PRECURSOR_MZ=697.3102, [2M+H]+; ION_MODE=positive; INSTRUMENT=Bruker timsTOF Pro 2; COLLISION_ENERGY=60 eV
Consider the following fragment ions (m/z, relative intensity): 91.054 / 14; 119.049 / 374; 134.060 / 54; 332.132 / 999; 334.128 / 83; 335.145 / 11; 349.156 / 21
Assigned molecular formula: C18H24N2O3S. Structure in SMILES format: CC1(C)C2CCC13CS(=O)(=O)N(Cc1cccc(C(N)=O)c1)C3C2.
